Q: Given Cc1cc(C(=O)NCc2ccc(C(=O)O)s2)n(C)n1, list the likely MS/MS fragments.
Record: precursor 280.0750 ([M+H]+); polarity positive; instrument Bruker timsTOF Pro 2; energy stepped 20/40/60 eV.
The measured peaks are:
(85.011 | 33),
(97.011 | 84),
(97.077 | 143),
(113.006 | 185),
(123.056 | 94),
(140.083 | 62),
(141.001 | 495),
(152.083 | 71),
(262.065 | 106),
(280.076 | 999)
CCS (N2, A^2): 170.2
